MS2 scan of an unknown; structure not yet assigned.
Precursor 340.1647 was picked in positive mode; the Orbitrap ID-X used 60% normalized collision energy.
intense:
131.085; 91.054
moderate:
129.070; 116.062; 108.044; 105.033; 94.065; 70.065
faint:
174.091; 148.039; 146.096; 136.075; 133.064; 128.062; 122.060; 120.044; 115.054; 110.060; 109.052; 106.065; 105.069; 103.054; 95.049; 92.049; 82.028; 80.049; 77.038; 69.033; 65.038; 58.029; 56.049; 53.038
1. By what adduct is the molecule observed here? [M+H]+
2. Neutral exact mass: 339.1583
3. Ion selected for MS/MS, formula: C19H22N3O3+
4. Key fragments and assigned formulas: 131.085 C10H11+; 129.070 C10H9+; 116.062 C9H8+; 108.044 C6H6NO+; 105.033 C7H5O+; 94.065 C6H8N+; 91.054 C7H7+; 70.065 C4H8N+
5. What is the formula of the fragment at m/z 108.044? C6H6NO+
6. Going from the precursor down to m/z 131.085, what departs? C9H11N3O3
7. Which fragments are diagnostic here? 91.054 = benzyl/tropylium; 70.065 = pyrrolinium (proline/pyrrolidine immonium)
8. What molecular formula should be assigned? C19H21N3O3
9. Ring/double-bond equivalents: 11
10. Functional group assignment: amide, urea, benzene ring, pyrrolidine
11. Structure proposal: NC(=O)COc1ccc(NC(=O)N2CCCC2c2ccccc2)cc1
